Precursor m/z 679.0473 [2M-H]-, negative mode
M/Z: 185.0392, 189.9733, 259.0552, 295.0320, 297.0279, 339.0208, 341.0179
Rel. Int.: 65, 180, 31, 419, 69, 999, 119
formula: C14H13ClN2O4S
precursor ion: C28H25Cl2N4O8S2-
fragments: 189.9733 C6H5ClNO2S-; 185.0392 C7H9N2O2S-
name: 4-chloro-3-{[1-(pyridin-2-yl)ethyl]sulfamoyl}benzoic acid
smiles: CC(NS(=O)(=O)c1cc(C(=O)O)ccc1Cl)c1ccccn1
instrument: Bruker timsTOF Pro 2
collision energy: stepped 20/40/60 eV
ccs: 235.8
